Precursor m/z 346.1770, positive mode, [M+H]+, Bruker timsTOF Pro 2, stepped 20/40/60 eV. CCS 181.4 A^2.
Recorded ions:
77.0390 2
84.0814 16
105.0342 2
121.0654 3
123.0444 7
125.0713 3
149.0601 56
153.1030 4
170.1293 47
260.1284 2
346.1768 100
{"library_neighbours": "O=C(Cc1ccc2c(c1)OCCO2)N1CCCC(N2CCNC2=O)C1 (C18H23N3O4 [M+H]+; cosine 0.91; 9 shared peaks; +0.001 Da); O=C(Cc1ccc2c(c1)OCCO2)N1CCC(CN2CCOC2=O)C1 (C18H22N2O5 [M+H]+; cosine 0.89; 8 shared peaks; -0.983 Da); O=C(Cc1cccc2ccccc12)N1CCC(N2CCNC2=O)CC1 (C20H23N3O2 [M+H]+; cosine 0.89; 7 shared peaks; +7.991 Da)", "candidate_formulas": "C18H23N3O4 (+2.5 ppm), C10H28ClN7O2S (-4.8 ppm), C11H20FN9O3 (+7.0 ppm); 48 CHNOPSFCl formulas within 10 ppm", "formula": "C18H23N3O4", "fragments": "170.1293 C8H16N3O+; 153.1030 C8H13N2O+; 149.0601 C9H9O2+; 123.0444 C7H7O2+; 84.0814 C5H10N+", "smiles": "O=C(Cc1ccc2c(c1)OCCO2)N1CCC(N2CCNC2=O)CC1"}
